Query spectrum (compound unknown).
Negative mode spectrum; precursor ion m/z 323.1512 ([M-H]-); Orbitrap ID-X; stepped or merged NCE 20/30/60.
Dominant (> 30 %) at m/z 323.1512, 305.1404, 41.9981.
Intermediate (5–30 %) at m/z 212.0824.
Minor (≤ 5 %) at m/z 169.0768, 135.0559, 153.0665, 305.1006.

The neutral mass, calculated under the [M-H]- assumption, is 323.1512 + 1.0073 = 324.1585 Da.
Of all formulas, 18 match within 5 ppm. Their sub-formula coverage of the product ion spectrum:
C18H20N4O2 -0.5 ppm, 99%
C9H22FN8O2P -0.8 ppm, 99%
C10H24N6O4S +1.5 ppm, 98%
Tie-break: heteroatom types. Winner C18H20N4O2 (-0.5 ppm, RDBE 11); runner-up C9H22FN8O2P needs more element kinds.
Formulas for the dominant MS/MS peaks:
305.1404 C18H17N4O-, loss of water (H2O)
212.0824 C12H10N3O-, loss of C6H9NO
41.9981 CNO-, loss of C17H19N3O; cyanate
Proposed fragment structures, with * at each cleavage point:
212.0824 *NC(=O)c1ccc(-c2ccc(C)nn2)cc1
The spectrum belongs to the C18H20N4O2 compound Cc1ccc(-c2ccc(C(=O)NC3CCC(C(N)=O)C3)cc2)nn1.
Because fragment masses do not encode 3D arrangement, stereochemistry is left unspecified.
